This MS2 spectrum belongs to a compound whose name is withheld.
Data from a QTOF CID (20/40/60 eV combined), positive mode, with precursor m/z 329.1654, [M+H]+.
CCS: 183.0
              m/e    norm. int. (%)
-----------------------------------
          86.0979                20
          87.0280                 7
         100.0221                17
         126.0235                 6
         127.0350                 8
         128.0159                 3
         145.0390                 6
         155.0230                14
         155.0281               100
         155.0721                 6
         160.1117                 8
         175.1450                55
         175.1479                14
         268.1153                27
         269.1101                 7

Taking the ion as [M+H]+, the neutral mass is 329.1654 - 1.0073 = 328.1581 Da.
10 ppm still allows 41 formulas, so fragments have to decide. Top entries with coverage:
C19H21FN2O2 -1.8 ppm, 89%
C14H24N4O3S +3.7 ppm, 100%
C12H26FN2O5P +5.4 ppm, 92%
C11H22F2N4O5 +7.0 ppm, 91%
best_formula=C14H24N4O3S ppm_error=+3.7 rdbe=5
Fragment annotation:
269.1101 C11H17N4O2S+, loss of C3H8O
268.1153 C12H18N3O2S+, loss of C2H7NO
175.1450 C8H19N2O2+, loss of C6H6N2OS
155.0281 C6H7N2OS+, loss of C8H18N2O2
127.0350 C5H7N2S+, loss of C9H18N2O3
100.0221 C4H6NS+, loss of C10H19N3O3
86.0979 C5H12N+, loss of C9H13N3O3S; leucine/isoleucine immonium
Fragment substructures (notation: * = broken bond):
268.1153 *C(=O)C(CC(C)C)NC(=O)Nc1nc(C)c(C)s1
175.1450 *NC(CC(C)C)C(=O)NCCO
155.0281 *C(=O)Nc1nc(C)c(C)s1
127.0350 *Nc1nc(C)c(C)s1
Conclusion: (2S)-2-{[(4,5-dimethyl-1,3-thiazol-2-yl)carbamoyl]amino}-N-(2-hydroxyethyl)-4-methylpentanamide, C14H24N4O3S, Cc1nc(NC(=O)NC(CC(C)C)C(=O)NCCO)sc1C.
Other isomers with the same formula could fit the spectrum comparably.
